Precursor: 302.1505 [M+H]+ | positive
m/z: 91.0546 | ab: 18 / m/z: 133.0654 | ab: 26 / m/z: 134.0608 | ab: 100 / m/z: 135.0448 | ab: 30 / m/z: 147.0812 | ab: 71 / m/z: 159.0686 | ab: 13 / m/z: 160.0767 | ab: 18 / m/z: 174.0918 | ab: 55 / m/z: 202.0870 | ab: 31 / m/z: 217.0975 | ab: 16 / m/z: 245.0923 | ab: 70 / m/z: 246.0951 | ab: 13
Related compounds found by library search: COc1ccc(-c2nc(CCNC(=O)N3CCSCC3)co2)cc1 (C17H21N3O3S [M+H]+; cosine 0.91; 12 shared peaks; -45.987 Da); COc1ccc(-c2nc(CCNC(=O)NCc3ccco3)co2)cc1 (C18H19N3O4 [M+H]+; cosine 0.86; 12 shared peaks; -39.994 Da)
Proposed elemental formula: C16H19N3O3
Total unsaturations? 9
Groups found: methoxy; urea; benzene ring
Proposed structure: COc1ccc(-c2nc(CCNC(=O)N3CCC3)co2)cc1
Chemical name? N-{2-[2-(4-methoxyphenyl)-1,3-oxazol-4-yl]ethyl}azetidine-1-carboxamide
Which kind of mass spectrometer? Bruker timsTOF Pro 2
Energy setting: 40 eV
CCS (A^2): 170.5
